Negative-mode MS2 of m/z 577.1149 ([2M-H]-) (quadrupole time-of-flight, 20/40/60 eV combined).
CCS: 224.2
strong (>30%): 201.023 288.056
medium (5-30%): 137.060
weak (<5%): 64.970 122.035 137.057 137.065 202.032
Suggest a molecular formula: C11H15NO6S. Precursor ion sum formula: C22H29N2O12S2-. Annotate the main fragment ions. 288.056 C11H14NO6S-, 201.023 C8H9O4S-, 137.060 C8H9O2-. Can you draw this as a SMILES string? COc1cc(OC)cc(S(=O)(=O)N(C)CC(=O)O)c1.
